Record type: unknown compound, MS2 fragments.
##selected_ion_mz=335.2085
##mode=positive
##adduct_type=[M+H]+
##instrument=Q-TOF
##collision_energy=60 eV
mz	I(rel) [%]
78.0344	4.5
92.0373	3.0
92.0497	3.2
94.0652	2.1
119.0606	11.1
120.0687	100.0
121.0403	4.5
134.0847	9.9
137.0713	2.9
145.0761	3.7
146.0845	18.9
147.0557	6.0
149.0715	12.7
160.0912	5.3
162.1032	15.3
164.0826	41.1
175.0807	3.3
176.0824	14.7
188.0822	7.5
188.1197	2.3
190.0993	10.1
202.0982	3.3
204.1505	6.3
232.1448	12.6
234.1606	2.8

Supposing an [M+H]+ ion, M works out to 335.2085 - 1.0073 = 334.2012 Da.
Even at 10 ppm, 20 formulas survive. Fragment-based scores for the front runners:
C17H26N4O3 +2.2 ppm, 97%
C15H23FN8 -5.2 ppm, 67%
C11H27N8O2P +5.3 ppm, 57%
C10H23FN10O2 +6.8 ppm, 60%
C22H26N2O -9.8 ppm, 62%
Discriminating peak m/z 164.0826: C17H26N4O3 explains as C8H10N3O+; C15H23FN8 has no candidate.
Fragments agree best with C17H26N4O3, which has 7 rings plus double bonds and a +2.2 ppm error.
Product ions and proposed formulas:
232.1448 C13H18N3O+, loss of C4H9NO2
190.0993 C10H12N3O+, loss of C7H15NO2
176.0824 C9H10N3O+, loss of C8H17NO2
164.0826 C8H10N3O+, loss of C9H17NO2
162.1032 C9H12N3+, loss of C8H15NO3
149.0715 C8H9N2O+, loss of C9H18N2O2
146.0845 C9H10N2+, loss of C8H17N2O3
120.0687 C7H8N2+, loss of C10H19N2O3
119.0606 C7H7N2+, loss of C10H20N2O3
Each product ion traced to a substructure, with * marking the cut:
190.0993 *C(=O)c1ccnc(N2CCN(*)CC2)c1
162.1032 *c1ccnc(N2CCN(*)CC2)c1
Best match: CC(C)CC(NC(=O)c1ccnc(N2CCN(C)CC2)c1)C(=O)O [C17H26N4O3]
